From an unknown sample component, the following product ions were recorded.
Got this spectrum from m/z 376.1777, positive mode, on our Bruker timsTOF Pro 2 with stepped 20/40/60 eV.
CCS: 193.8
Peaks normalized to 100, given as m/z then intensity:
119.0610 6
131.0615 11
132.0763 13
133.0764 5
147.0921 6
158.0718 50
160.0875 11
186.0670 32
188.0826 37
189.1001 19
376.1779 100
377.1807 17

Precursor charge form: [M+H]+. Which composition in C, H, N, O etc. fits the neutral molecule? C21H21N5O2. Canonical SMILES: CC(=O)Nc1cccc2c1CCN(C(=O)c1cncc(-c3cnn(C)c3)c1)C2.
